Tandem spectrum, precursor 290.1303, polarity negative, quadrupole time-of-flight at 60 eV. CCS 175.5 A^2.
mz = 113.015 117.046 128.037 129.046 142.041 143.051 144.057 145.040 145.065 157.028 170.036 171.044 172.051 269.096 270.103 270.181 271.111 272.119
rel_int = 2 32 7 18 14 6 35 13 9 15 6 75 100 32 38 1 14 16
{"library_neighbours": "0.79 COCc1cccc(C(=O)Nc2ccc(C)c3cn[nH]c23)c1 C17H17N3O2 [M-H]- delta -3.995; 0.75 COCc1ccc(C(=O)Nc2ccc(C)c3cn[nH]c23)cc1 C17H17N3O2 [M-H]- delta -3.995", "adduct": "[M-H]-", "candidate_formulas": "C12H22ClF4N (-0.4 ppm), C10H19ClFN7 (+0.4 ppm), C18H17N3O (+1.4 ppm), C8H15F2N9O (+2.8 ppm), C14H23ClFNO2 (-8.8 ppm); 20 CHNOPSFCl formulas within 10 ppm", "formula": "C18H17N3O", "precursor_ion": "C18H16N3O-", "fragments": "272.119 C18H14N3-; 172.051 C9H6N3O-; 144.057 C8H6N3-; 129.046 C8H5N2-; 117.046 C7H5N2-", "groups": "amide, benzene ring, pyrazole", "smiles": "Cc1ccc(NC(=O)c2ccc3c(c2)CCC3)c2[nH]ncc12"}
